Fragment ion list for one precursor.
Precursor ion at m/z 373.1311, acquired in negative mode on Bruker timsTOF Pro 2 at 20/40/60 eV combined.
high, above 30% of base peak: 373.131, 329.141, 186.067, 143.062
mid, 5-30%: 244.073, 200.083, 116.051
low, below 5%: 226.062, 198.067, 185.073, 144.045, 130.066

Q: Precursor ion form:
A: [M-H]-
Q: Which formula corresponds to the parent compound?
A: C21H18N4O3
Q: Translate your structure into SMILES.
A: O=C(NC(Cc1c[nH]c2ccccc12)C(=O)O)c1ccc(-n2cccn2)cc1
